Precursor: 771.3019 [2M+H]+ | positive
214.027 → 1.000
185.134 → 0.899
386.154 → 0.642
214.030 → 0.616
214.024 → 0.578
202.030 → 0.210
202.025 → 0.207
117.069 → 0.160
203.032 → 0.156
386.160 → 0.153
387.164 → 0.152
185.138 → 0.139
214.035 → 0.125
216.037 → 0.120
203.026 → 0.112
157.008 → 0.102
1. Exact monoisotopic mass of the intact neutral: 385.1460
2. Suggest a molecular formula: C20H23N3O3S
3. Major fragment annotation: 214.027 C7H8N3O3S+, 185.134 C14H17+, 157.008 C5H5N2O2S+, 117.069 C9H9+
4. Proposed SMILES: NS(=O)(=O)c1ccc(C(=O)N2CC3(CCCCC3)C2c2ccccc2)nc1
5. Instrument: Bruker timsTOF Pro 2
6. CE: 40 eV
7. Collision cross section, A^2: 278.1
